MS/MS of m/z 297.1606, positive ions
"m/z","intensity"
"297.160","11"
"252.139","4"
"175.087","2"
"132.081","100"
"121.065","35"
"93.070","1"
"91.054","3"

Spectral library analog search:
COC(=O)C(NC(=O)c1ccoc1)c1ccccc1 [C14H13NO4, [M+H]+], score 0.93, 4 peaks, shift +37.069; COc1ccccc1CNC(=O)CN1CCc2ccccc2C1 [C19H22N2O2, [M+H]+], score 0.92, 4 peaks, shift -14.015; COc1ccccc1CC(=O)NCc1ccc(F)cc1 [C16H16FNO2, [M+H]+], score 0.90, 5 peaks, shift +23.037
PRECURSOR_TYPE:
[M+H]+
Composition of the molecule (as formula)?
C18H20N2O2
Which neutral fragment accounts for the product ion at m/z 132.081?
C9H11NO2
Functional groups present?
amide, methoxy, aniline nitrogen, benzene ring
Connectivity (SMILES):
COc1ccccc1CNC(=O)CN1CCc2ccccc21
Which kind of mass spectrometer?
Bruker timsTOF Pro 2
Which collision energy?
20 eV
CCS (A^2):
173.8
